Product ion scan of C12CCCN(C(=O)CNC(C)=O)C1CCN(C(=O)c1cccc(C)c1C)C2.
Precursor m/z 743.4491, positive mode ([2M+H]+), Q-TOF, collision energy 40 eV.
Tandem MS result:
133.066 <0.572>
222.160 <0.028>
273.197 <0.775>
330.217 <0.075>
372.229 <1.000>
